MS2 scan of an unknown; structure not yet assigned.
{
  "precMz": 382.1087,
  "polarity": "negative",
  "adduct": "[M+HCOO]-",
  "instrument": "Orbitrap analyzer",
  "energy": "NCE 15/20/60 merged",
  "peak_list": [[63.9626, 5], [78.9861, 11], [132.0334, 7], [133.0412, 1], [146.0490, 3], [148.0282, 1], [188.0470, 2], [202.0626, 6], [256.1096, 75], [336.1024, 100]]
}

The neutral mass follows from [M+HCOO]- as 382.1087 - 44.9982 = 337.1105 Da.
Formula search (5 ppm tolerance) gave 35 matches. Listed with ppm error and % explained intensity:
C18H18F3NS -2.1 ppm, 93%
C15H19N3O4S +2.6 ppm, 100%
C12H23ClF3NO2S +4.4 ppm, 94%
C13H16FN7OS -4.8 ppm, 100%
C11H23F3NO3PS +4.9 ppm, 94%
Tie-break: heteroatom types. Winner C15H19N3O4S (+2.6 ppm, RDBE 8); runner-up C13H16FN7OS needs more element kinds.
Product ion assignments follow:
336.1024 C15H18N3O4S-, loss of formic acid from the adduct (CH2O2)
256.1096 C14H14N3O2-, loss of C2H6O4S
202.0626 C10H8N3O2-, loss of C6H12O4S
132.0334 C7H4N2O-, loss of C9H16NO5S
78.9861 CH3O2S-, loss of C15H17N3O4
63.9626 O2S-, loss of C16H20N3O4
These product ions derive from CS(=O)(=O)C1CCCN(C(=O)c2ccc3[nH]c(=O)[nH]c3c2)CC1, molecular formula C15H19N3O4S.
